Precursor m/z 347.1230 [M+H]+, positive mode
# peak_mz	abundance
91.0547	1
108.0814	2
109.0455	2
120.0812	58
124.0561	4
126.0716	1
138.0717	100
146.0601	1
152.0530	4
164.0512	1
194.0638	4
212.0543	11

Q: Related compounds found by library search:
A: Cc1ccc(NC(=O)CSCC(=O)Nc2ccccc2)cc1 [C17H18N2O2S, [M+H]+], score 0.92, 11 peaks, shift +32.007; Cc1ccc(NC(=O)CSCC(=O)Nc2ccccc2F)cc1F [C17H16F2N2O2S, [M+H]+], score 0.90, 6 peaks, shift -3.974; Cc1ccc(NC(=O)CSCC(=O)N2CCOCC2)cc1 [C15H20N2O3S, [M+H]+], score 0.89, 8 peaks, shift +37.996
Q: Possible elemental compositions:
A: C14H22ClF3O4 (-0.4 ppm), C18H19FN2O2S (+1.7 ppm), C13H14F4N6O (-2.3 ppm), C11H16F2N8OS (+6.2 ppm); 90 CHNOPSFCl formulas within 10 ppm
Q: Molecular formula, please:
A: C18H19FN2O2S
Q: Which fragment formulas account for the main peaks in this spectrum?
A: 212.0543 C10H11FNOS+; 138.0717 C8H9FN+; 120.0812 C8H10N+
Q: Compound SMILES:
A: Cc1ccc(NC(=O)CSCC(=O)N(C)c2ccccc2F)cc1
Q: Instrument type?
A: Bruker timsTOF Pro 2
Q: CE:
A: 40 eV
Q: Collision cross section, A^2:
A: 183.5
